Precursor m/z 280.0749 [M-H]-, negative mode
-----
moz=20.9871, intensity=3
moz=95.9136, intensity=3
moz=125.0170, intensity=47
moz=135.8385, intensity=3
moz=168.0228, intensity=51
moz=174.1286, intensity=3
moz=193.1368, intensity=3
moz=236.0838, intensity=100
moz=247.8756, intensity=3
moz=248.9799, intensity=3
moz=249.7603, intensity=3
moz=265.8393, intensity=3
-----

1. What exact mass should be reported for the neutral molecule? 281.0819
2. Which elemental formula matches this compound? C14H16ClNO3
3. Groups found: carboxylic acid, amide, benzene ring, piperidine, aryl chloride
4. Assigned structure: Cc1ccc(C(=O)N2CCCC(C(=O)O)C2)cc1Cl
5. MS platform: Bruker timsTOF Pro 2
6. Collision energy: 40 eV
7. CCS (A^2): 177.7
